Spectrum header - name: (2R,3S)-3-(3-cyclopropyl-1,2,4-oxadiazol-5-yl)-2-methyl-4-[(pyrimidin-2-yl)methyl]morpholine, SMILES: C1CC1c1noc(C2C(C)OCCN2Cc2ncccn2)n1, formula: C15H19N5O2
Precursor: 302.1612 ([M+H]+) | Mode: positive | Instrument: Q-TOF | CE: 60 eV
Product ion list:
70.0657 3
80.0494 2
84.0447 82
93.0447 3
94.0528 4
95.0608 18
98.0605 19
99.0683 100
112.0760 12
120.0563 3
121.0759 3
